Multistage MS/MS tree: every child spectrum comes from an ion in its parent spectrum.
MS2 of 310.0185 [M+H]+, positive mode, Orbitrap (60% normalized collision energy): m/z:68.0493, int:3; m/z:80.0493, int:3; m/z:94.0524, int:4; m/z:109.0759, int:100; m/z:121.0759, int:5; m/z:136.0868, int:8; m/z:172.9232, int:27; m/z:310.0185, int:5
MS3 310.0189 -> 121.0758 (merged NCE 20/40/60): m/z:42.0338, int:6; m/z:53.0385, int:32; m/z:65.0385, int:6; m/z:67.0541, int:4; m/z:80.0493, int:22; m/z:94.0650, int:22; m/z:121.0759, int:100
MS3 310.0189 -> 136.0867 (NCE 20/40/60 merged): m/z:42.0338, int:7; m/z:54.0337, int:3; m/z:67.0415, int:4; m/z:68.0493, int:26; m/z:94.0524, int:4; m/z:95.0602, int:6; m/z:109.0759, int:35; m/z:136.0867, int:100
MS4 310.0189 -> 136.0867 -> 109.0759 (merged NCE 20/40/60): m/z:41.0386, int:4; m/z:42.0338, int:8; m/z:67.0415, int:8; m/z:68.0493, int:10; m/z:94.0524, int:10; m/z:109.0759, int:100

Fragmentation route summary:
C12H13BrN3O2+ -(C5H4BrNO2)-> C7H9N2+
C12H13BrN3O2+ -(C5H3BrO2)-> C7H10N3+ -(CHN)-> C6H9N2+
{"formula": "C12H12BrN3O2", "name": "5-(5-BROMOFURAN-2-CARBONYL)-3-METHYL-3H,4H,5H,6H,7H-IMIDAZO[4,5-C]PYRIDINE", "smiles": "Cn1cnc2c1CN(C(=O)c1ccc(Br)o1)CC2"}
